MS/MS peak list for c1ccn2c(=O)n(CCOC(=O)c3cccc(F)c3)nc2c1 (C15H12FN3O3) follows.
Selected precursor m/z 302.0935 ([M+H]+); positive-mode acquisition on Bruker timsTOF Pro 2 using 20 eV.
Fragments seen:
<mzs>302.0940 167.0510 162.0667 123.0248 95.0304</mzs>
<intensities>0.13 0.12 0.43 1.00 0.05</intensities>
Ion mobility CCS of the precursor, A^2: 167.5
